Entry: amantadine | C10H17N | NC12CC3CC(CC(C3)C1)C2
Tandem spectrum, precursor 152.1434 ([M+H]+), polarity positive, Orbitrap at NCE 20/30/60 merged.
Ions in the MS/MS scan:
55.0542  3,
67.0541  6,
79.0541  16 [C6H7+],
81.0697  5 [C6H9+],
91.0541  2 [C7H7+],
93.0698  18 [C7H9+],
107.0855  11 [C8H11+],
135.1169  100 [C10H15+],
152.1436  54 [C10H18N+]
